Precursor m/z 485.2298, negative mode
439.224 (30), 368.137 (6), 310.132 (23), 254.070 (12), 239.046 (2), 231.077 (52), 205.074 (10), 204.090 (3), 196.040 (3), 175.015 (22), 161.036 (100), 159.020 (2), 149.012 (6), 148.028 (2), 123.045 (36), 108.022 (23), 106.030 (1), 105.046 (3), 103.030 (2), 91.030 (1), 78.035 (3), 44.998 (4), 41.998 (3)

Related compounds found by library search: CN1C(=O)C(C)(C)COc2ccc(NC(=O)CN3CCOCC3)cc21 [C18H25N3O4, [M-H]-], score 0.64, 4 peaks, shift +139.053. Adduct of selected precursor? [M+HCOO]-. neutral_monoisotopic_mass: 440.2311. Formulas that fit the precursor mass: C17H34ClFN6O4 (+0.4 ppm), C25H32N2O5 (+1.1 ppm), C21H39F2O3PS (-2.2 ppm), C17H36N4O7S (+2.6 ppm), C23H37O6P (-2.7 ppm); 50 CHNOPSFCl formulas within 5 ppm. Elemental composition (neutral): C25H32N2O5. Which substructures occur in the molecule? amide, lactam, methoxy, benzene ring. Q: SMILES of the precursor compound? COc1cccc(OCC(=O)Nc2ccc3c(c2)N(CCC(C)C)C(=O)C(C)(C)CO3)c1. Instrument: Orbitrap ID-X, MSn scans merged into one pseudo-MS2. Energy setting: merged NCE 15/20/40/60.
